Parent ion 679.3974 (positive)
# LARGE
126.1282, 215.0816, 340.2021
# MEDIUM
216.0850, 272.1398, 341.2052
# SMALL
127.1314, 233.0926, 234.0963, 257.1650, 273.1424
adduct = [2M+H]+
formula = C20H25N3O2
smiles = COc1cccc(-c2nc(C(=O)N(C3CCCC3)C3CC3)c(C)[nH]2)c1
name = N-cyclopentyl-N-cyclopropyl-2-(3-methoxyphenyl)-5-methyl-1H-imidazole-4-carboxamide
instrument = Bruker timsTOF Pro 2
collision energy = 40 eV
ccs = 256.0
